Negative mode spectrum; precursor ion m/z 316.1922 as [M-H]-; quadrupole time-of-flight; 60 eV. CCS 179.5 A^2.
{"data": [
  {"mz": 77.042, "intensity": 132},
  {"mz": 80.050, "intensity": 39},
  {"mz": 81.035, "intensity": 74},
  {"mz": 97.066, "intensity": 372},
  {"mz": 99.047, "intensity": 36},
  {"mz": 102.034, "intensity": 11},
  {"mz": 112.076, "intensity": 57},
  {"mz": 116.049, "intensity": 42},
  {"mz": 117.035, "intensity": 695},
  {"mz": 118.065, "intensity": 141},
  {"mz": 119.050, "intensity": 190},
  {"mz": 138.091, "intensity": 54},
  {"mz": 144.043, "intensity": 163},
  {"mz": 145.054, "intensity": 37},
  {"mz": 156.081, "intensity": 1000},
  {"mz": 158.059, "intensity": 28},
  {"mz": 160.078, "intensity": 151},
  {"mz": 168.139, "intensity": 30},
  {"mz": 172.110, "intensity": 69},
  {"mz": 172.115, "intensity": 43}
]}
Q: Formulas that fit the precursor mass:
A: C19H27NO3 (+1.2 ppm), C9H25F2N7O3 (+2.5 ppm), C17H24FN5 (-6.6 ppm), C16H31NO3S (-9.4 ppm); 13 CHNOPSFCl formulas within 10 ppm
Q: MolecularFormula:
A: C19H27NO3
Q: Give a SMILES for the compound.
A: CC(C)(CC(=O)O)CC(=O)N1CC(C)(C)CC1c1ccccc1
Q: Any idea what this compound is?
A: 5-(4,4-dimethyl-2-phenylpyrrolidin-1-yl)-3,3-dimethyl-5-oxopentanoic acid
